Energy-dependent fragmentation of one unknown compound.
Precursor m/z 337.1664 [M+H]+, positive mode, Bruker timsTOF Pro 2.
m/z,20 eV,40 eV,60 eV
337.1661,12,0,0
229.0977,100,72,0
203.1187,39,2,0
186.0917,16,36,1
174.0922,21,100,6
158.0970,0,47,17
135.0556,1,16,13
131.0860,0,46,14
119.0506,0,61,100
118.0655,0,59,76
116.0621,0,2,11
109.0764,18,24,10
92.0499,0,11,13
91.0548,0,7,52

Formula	C19H20N4O2
Smiles	Cc1ccc(-c2nc(CCNC(=O)NCc3cccnc3)co2)cc1
